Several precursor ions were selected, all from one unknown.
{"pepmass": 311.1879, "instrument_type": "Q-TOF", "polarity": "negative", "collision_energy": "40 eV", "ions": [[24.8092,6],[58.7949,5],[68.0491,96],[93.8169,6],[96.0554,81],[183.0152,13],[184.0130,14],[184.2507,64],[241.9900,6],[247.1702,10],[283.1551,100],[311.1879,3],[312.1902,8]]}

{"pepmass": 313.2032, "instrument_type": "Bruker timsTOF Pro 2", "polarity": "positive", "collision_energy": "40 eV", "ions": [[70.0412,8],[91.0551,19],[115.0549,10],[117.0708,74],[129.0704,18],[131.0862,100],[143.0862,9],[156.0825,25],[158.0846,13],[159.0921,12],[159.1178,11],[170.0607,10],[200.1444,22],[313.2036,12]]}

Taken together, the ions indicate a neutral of 312.1952 from 311.1879 as [M-H]-; 312.1959 from 313.2032 as [M+H]+.
formula	C18H24N4O
fragments	from the [M-H]- precursor, 283.1551 C16H19N4O-; 96.0554 C4H6N3-; 68.0491 C4H6N-
smiles	n1cc(C(=O)NCC2CCC(C)(C)c3ccccc32)n(CC)n1
